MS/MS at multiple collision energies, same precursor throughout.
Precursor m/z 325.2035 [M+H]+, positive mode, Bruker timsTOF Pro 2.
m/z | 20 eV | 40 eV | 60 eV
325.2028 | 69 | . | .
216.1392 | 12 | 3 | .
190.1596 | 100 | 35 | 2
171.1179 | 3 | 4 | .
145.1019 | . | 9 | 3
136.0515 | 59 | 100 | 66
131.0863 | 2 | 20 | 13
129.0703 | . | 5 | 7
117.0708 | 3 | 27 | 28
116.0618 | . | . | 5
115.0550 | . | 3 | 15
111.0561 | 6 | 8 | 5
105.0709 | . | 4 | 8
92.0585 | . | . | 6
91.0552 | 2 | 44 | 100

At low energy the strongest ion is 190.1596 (C13H20N+), but at high energy 91.0552 (C7H7+) outgrows it.
Candidate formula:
C19H24N4O
Annotated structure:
O=C(Nc1ccnnc1C)N1CCC(CCc2ccccc2)CC1
